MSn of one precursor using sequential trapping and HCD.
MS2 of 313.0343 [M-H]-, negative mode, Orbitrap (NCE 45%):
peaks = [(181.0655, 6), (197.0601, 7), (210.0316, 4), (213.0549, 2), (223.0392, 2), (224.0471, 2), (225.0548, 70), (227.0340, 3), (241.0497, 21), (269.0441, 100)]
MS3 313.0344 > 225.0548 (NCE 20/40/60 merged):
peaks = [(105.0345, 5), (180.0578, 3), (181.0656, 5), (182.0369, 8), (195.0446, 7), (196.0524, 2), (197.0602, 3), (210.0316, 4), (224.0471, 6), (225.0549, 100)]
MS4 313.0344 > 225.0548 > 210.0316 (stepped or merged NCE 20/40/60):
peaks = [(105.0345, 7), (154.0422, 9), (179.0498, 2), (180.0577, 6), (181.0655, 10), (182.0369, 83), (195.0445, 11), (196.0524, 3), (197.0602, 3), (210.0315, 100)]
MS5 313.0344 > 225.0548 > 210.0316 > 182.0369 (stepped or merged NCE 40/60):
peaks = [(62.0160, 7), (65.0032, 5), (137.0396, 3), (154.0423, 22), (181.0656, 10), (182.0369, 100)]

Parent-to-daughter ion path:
C16H9O7- -(C2O4)-> C14H9O3- -(CH3)-> C13H6O3- -(CO)-> C12H6O2-
1. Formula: C16H10O7
2. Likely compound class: Anthracenecarboxylic acids and derivatives
3. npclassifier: Polyketides / Polycyclic aromatic polyketides
4. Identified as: Endocrocin
5. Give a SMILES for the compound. Cc1cc2c(c(O)c1C(=O)O)C(=O)c1c(O)cc(O)cc1C2=O
